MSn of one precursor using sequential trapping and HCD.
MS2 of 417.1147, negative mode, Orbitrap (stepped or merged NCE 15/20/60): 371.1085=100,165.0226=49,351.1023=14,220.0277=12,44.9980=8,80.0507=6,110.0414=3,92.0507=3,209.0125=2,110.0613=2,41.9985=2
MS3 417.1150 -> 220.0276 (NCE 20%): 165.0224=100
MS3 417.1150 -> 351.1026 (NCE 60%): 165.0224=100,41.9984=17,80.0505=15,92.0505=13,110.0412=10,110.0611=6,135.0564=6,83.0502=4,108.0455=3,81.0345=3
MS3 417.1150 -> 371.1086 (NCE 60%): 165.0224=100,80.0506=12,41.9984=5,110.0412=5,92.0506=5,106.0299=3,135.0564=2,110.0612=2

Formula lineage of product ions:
C17H20ClF2N4O4- -(C7H13F2NO3)-> C10H7ClN3O-
C17H20ClF2N4O4- -(CH3FO2)-> C16H17ClFN4O2-
C17H20ClF2N4O4- -(CH2O2)-> C16H18ClF2N4O2-
1. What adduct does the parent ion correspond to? [M+HCOO]-
2. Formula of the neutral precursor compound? C16H19ClF2N4O2
3. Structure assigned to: N-[(7-chloro-1-methyl-1H-1,3-benzodiazol-2-yl)methyl]-4,4-difluoro-3-(hydroxymethyl)piperidine-1-carboxamide
4. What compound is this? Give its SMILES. FC1(F)CCN(C(=O)NCc2nc3cccc(Cl)c3n2C)CC1CO
